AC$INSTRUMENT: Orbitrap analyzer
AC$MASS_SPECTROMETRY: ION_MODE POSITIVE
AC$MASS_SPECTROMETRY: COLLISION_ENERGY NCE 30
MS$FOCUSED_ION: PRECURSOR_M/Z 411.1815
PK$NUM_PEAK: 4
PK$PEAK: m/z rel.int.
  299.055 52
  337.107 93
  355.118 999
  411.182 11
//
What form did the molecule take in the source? [M+H]+. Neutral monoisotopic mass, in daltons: 410.1729. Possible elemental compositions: C12H29F3N6O2S2 (-0.8 ppm), C24H26O6 (+3.1 ppm), C10H20F6N10O (+4.0 ppm), C15H23FN10OS (-4.6 ppm); 68 CHNOPSFCl formulas within 5 ppm. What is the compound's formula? C24H26O6. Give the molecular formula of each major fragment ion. 355.118 C20H19O6+; 337.107 C20H17O5+; 299.055 C16H11O6+.
